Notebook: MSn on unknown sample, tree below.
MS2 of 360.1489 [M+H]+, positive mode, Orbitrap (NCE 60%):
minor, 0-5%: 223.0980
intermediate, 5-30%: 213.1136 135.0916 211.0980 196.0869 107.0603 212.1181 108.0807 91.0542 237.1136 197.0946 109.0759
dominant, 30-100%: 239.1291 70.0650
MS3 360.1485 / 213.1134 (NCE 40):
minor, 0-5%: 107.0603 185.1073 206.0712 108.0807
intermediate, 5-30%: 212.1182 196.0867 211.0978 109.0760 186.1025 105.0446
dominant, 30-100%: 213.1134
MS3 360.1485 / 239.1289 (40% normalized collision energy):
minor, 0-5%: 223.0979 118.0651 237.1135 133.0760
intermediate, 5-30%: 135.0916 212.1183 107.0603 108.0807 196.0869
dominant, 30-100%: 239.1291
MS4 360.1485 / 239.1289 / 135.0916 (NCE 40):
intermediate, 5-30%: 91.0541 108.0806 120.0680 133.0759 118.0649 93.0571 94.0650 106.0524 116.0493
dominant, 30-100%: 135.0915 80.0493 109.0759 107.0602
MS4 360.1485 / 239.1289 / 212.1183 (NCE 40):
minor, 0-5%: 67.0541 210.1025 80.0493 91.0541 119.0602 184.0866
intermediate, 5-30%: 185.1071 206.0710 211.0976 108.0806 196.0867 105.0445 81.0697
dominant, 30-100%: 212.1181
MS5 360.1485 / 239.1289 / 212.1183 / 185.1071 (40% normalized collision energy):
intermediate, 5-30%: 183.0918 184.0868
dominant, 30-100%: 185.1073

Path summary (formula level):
C17H22N5O2S+, minus C5H9NO2S gives C12H13N4+
C17H22N5O2S+, minus C3H7NO2S gives C14H15N4+, minus CHN gives C13H14N3+, minus CHN gives C12H13N2+
{"formula": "C17H21N5O2S", "smiles": "CS(=O)(=O)NC1CC(Nc2nc(-c3cccnc3)nc3c2CCC3)C1"}
